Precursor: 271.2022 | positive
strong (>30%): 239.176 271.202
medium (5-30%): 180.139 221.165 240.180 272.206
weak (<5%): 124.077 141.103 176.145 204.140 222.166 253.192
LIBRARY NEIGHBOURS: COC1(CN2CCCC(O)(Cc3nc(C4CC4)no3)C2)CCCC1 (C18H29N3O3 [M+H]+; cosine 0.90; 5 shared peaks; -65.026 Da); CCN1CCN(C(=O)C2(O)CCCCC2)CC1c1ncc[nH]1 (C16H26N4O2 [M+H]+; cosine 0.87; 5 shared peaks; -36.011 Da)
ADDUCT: [M+H]+
NEUTRAL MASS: 270.1943
FORMULA: C14H26N2O3
GROUPS: amide; alcohol; methoxy; tertiary amine; piperidine
SMILES: COC1(CN2CCCC(O)(CC(N)=O)C2)CCCC1
INSTRUMENT: Bruker timsTOF Pro 2
COLLISION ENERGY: 20 eV
CCS: 161.6
